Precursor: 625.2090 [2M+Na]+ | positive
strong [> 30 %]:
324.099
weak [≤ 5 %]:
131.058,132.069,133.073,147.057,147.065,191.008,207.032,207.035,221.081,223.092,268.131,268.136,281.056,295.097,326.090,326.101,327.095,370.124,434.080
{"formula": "C12H19N3O4S", "smiles": "CC(C)c1ncc(S(=O)(=O)N(CCC(=O)O)C2CC2)[nH]1", "instrument": "Bruker timsTOF Pro 2", "collision_energy": "20/40/60 eV combined", "ccs": "235.6"}
